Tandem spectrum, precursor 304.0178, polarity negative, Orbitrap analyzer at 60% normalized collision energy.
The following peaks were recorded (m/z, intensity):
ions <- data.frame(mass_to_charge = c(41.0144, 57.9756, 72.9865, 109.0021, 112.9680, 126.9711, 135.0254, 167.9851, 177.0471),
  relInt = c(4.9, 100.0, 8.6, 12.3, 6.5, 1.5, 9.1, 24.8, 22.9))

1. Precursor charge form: [M-H]-
2. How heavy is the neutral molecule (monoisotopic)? 305.0246
3. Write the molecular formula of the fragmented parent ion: C11H6F4N3OS-
4. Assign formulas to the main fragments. 167.9851 C3HF3N3S-, 135.0254 C8H4FO-
5. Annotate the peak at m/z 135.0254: C8H4FO-
6. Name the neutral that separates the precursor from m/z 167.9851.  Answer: C8H5FO
7. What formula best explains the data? C11H7F4N3OS
8. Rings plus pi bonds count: 8
9. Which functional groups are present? amide; benzene ring; trifluoromethyl; aryl fluoride
10. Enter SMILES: O=C(Cc1ccc(F)cc1)Nc1nnc(C(F)(F)F)s1
